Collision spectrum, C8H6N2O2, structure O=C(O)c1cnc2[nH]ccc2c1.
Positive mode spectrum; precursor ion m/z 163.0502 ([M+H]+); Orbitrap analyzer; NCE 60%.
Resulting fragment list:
45.0333	8
63.0226	51
65.0382	96
80.0491	6
90.0335	68
92.0491	93
108.0440	17
117.0443	70	C7H5N2+
118.0521	26	C7H6N2+
119.0600	100	C7H7N2+
135.0549	72	C7H7N2O+
